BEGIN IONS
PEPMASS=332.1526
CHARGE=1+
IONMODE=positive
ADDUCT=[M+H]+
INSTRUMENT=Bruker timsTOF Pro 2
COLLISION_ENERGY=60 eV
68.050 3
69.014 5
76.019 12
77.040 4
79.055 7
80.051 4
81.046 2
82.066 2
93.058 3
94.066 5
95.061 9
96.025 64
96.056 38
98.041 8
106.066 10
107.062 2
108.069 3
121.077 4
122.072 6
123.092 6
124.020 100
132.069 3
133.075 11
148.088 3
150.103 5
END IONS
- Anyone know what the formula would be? C16H18FN5O2
- Structure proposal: CC(=O)Nc1c[nH]nc1C1CCCN(C(=O)c2ccncc2F)C1
